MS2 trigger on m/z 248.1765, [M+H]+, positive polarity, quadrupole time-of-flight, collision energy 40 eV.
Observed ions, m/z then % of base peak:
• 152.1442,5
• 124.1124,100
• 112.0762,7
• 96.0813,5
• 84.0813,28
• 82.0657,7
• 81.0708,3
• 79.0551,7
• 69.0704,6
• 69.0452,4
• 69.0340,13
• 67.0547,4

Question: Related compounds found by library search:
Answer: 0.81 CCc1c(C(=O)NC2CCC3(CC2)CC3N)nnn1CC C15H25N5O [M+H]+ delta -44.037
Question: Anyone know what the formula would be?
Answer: C14H21N3O
Question: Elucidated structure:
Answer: CC(C(=O)N(C1CCCC1)C1CC1)n1ccnc1
Question: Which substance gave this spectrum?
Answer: N-cyclopentyl-N-cyclopropyl-2-(1H-imidazol-1-yl)propanamide
